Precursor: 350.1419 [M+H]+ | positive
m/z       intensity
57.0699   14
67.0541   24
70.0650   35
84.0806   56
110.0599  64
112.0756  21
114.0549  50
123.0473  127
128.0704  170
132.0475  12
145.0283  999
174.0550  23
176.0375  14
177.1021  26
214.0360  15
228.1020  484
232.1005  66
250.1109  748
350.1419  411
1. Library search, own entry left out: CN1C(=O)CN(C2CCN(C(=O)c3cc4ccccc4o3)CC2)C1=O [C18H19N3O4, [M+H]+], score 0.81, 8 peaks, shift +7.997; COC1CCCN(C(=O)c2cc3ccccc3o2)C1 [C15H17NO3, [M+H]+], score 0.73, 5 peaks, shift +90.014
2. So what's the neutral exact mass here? 349.1348
3. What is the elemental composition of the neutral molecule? C18H23NO4S
4. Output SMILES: CC(C)CS(=O)(=O)C1CCCN(C(=O)c2cc3ccccc3o2)C1
5. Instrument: Orbitrap ID-X
6. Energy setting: NCE 30
